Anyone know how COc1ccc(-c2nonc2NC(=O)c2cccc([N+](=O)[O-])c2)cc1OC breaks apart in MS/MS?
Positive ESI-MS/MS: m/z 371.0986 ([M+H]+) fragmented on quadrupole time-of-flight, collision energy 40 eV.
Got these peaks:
150.0192 (100), 163.0633 (97), 165.0553 (84), 104.0260 (44),
326.0778 (36), 148.0401 (27), 280.0829 (24), 123.0442 (22),
160.0398 (18), 296.0677 (18), 149.0378 (15), 151.0397 (14),
250.0746 (14), 252.0882 (14), 191.0818 (13), 298.0821 (13)
